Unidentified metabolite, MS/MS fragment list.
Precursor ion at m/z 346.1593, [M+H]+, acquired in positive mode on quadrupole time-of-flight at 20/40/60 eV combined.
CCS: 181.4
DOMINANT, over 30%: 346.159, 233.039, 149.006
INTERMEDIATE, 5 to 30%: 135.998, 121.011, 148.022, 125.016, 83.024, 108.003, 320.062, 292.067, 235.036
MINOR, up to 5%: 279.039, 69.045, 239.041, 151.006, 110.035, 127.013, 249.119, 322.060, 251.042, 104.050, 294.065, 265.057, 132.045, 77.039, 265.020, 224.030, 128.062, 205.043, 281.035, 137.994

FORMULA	C18H23N3O2S
SMILES	Cc1noc(CSc2ccc(C(=O)N3CCCC3C(C)C)cc2)n1
NAME	3-methyl-5-[({4-[2-(propan-2-yl)pyrrolidine-1-carbonyl]phenyl}sulfanyl)methyl]-1,2,4-oxadiazole
